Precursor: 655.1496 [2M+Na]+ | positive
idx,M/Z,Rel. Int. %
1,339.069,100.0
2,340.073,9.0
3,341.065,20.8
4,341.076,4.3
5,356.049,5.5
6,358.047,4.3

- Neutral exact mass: 316.0790
- Predicted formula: C14H15ClF2N2O2
- Structure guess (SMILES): CC1(C)NC(=O)CCC1NC(=O)c1cc(F)c(Cl)cc1F
- Instrument: Bruker timsTOF Pro 2
- Which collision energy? stepped 20/40/60 eV
- Collision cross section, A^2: 232.9
